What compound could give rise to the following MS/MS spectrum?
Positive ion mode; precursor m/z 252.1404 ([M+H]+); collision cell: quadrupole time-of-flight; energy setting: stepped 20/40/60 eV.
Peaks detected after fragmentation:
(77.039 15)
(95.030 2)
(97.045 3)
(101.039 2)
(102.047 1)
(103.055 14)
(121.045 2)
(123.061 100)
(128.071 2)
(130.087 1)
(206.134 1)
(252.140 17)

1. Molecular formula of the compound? C14H18FNO2
2. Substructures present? carboxylic acid; tertiary amine; benzene ring; piperidine; aryl fluoride
3. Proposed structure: Cc1ccc(F)cc1CN1CCCCC1C(=O)O
